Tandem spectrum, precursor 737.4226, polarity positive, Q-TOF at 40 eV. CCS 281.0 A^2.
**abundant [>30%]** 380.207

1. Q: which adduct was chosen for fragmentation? [2M+Na]+
2. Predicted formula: C19H27N5O2
3. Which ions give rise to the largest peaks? 380.207 C19H27N5NaO2+
